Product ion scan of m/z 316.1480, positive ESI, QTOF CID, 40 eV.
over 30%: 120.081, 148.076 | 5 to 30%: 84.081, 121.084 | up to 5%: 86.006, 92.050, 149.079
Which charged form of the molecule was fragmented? [M+H]+. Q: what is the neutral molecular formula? C17H21N3OS. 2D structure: O=C(CCCc1ccccn1)N1CCCCC1c1nccs1.
